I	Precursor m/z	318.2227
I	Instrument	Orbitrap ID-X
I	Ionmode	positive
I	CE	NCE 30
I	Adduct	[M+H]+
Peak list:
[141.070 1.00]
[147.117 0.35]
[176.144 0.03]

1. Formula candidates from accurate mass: C20H28FNO (-0.2 ppm), C23H27N (+3.4 ppm), C17H29F2NO2 (-3.8 ppm), C15H28F5N (+3.9 ppm); 6 CHNOPSFCl formulas within 5 ppm
2. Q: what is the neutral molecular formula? C23H27N
3. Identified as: butenafine
4. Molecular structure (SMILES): CC(C)(C)c1ccc(CN(C)Cc2cccc3ccccc23)cc1
